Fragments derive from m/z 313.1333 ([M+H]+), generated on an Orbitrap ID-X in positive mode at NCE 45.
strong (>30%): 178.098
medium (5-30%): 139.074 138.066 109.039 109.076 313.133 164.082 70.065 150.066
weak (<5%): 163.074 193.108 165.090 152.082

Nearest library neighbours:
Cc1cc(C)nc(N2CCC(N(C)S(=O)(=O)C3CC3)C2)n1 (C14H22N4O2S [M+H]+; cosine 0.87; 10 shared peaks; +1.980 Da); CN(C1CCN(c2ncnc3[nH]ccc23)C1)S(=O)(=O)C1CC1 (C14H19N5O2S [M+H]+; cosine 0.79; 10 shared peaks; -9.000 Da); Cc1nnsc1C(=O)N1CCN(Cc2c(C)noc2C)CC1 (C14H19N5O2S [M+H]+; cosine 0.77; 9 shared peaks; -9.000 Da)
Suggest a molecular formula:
C13H20N4O3S
What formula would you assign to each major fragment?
178.098 C9H12N3O+; 164.082 C8H10N3O+; 163.074 C8H9N3O+; 150.066 C7H8N3O+; 139.074 C6H9N3O+; 138.066 C6H8N3O+; 109.039 C5H5N2O+; 70.065 C4H8N+
Signature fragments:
70.065 = pyrrolinium (proline/pyrrolidine immonium)
Resolved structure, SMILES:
C1C(N(C)S(=O)(=O)C2CC2)CCN1c1nccc(OC)n1
